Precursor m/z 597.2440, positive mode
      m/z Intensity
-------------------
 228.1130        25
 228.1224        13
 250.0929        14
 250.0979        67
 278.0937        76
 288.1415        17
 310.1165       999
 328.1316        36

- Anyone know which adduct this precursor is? [2M+Na]+
- What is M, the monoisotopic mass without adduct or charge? 287.1270
- what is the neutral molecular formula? C15H17N3O3
- Can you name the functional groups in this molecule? amide, methoxy, benzene ring, pyrimidine
- Write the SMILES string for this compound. COC(C)(C)C(=O)Nc1ncc(Oc2ccccc2)cn1
- MS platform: Bruker timsTOF Pro 2
- Energy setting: 60 eV
- Collision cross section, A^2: 243.8
